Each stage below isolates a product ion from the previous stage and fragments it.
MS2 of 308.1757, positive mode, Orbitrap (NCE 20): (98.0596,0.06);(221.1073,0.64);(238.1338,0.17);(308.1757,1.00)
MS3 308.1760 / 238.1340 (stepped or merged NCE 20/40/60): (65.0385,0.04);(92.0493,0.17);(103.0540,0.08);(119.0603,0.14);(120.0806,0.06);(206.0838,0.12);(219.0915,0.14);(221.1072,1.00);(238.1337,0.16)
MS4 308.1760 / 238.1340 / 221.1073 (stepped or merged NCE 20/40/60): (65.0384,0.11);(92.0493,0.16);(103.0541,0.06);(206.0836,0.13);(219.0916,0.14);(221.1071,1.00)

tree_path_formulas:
C19H22N3O+, minus C4H6O gives C15H16N3+, minus H3N gives C15H13N2+
What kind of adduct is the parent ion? [M+H]+. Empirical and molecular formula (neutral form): C19H21N3O. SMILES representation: CC(C)C(=O)NC(Cc1ccccc1)c1nc2ccccc2[nH]1.
